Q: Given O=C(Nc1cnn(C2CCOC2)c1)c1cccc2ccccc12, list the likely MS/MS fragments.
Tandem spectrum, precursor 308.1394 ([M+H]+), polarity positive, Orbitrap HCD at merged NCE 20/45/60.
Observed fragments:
41.038 = 4 "C3H5+", 43.054 = 5 "C3H7+", 71.049 = 17 "C4H7O+", 129.070 = 4 "C10H9+",
145.064 = 8, 155.049 = 66 "C11H7O+", 238.097 = 11 "C14H12N3O+", 308.139 = 100 "C18H18N3O2+"
